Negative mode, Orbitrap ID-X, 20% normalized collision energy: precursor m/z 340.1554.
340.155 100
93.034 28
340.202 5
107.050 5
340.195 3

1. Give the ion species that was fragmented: [M-H]-
2. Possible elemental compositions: C20H23NO4 (-0.1 ppm), C15H24ClN5O2 (+2.4 ppm), C14H32NO2PS2 (+4.3 ppm), C13H20FN7O3 (+4.4 ppm); 21 CHNOPSFCl formulas within 5 ppm
3. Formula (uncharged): C20H23NO4
4. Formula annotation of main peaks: 107.050 C7H7O-, 93.034 C6H5O-
5. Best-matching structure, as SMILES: CC1CN(CCOc2cccc(C(=O)O)c2)CC(c2ccccc2)O1
